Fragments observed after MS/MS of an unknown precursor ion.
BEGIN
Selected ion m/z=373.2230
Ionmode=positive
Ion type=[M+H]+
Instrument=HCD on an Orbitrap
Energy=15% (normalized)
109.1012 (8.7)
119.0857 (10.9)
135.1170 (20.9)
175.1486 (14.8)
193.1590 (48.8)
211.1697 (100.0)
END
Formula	C19H32O7
Smiles	C1(=O)C=C(C)C(CCC(C)OC2OC(CO)C(O)C(O)C2O)C(C)(C)C1
Name	3,5,5-Trimethyl-4-[3-(beta-D-glucopyranosyloxy)butyl]-2-cyclohexene-1-one
